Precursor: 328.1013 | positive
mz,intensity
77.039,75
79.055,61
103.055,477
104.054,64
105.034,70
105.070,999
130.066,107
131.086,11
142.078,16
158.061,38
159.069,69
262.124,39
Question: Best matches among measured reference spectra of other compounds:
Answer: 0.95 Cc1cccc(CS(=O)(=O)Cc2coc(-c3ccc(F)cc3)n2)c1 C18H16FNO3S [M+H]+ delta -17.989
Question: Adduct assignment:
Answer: [M+H]+
Question: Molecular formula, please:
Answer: C18H17NO3S
Question: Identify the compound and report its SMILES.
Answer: Cc1cccc(CS(=O)(=O)Cc2coc(-c3ccccc3)n2)c1
Question: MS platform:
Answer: Bruker timsTOF Pro 2
Question: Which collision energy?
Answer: 40 eV
Question: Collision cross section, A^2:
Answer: 170.8
